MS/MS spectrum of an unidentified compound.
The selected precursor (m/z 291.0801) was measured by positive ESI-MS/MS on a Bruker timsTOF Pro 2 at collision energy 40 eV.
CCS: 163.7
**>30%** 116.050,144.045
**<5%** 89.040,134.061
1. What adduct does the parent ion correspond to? [M+H]+
2. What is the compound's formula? C14H14N2O3S
3. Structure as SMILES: O=C(NC1(C(=O)O)CCSC1)c1cccc2cc[nH]c12
